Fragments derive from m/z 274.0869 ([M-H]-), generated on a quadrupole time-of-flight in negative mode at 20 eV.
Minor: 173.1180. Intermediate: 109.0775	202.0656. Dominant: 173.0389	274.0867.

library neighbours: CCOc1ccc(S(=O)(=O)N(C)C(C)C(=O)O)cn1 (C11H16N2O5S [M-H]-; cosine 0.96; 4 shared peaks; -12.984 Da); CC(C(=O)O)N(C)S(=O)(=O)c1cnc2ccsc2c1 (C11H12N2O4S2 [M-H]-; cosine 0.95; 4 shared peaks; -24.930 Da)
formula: C10H17N3O4S
precursor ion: C10H16N3O4S-
fragments: 202.0656 C7H12N3O2S-, 173.0389 C6H9N2O2S-, 109.0775 C6H9N2-
name: (2S)-2-[N-methyl-1-(propan-2-yl)-1H-pyrazole-4-sulfonamido]propanoic acid
smiles: CC(C(=O)O)N(C)S(=O)(=O)c1cnn(C(C)C)c1
